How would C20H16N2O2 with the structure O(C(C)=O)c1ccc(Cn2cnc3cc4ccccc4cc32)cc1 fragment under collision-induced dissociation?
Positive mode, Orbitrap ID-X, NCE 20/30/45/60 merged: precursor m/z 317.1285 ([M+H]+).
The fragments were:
strong (>30%): 121.0645 149.0594 317.1287
medium (5-30%): 168.0681
weak (<5%): 91.0539 118.0411
